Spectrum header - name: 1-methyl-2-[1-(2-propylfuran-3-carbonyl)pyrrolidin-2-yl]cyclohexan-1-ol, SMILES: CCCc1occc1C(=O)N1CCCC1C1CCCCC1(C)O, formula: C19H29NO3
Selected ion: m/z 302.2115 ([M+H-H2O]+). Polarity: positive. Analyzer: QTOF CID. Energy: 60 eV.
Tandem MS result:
MEDIUM, 5-30%: 81.0334 [C5H5O+],108.0197 [C6H4O2+],119.0498 [C8H7O+] | STRONG, above 30% of base peak: 77.0385 [C6H5+],79.0541 [C6H7+],80.0254 [C5H4O+],81.0705 [C6H9+],91.0547 [C7H7+],109.0286 [C6H5O2+],109.0649 [C7H9O+],137.0599 [C8H9O2+]
CCS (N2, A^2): 177.8
